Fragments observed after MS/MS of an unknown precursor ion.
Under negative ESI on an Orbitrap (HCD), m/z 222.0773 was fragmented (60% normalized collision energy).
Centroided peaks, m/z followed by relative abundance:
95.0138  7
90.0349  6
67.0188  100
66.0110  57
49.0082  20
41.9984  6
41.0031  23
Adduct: [M-H]-
Formula: C11H13NO4
Groups: carboxylic acid, amide, piperidine, furan
Smiles: C1CN(C(=O)c2ccco2)CCC1C(=O)O
